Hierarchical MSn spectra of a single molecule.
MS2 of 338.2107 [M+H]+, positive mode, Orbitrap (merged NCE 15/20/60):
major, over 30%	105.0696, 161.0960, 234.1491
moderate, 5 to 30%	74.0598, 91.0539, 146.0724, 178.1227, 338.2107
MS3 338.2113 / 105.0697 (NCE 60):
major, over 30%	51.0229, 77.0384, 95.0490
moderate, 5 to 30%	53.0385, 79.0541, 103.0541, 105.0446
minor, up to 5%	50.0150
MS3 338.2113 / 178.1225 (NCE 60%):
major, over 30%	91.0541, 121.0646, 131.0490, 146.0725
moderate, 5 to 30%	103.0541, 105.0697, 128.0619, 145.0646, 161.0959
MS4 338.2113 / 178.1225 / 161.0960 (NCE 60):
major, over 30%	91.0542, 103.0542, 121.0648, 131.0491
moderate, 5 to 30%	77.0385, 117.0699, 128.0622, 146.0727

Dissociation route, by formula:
C22H28NO2+, minus C14H19NO2 gives C8H9+
C22H28NO2+, minus C11H12O gives C11H16NO+, minus H3N gives C11H13O+
Elemental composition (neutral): C22H27NO2. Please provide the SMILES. CCC(=O)N(C1CCc2c(cccc2OC)C1)C(C)c1ccccc1.
